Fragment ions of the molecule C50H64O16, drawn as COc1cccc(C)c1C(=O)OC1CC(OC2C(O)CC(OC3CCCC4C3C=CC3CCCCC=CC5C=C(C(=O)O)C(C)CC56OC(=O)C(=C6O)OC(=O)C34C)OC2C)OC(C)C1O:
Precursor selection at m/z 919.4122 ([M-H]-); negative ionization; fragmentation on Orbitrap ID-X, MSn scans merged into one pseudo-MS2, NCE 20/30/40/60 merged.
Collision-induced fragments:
strong (>30%): 107.0501 151.0400
medium (5-30%): 91.0551 92.0267 106.0423 121.0657 165.0554
weak (<5%): 119.0501
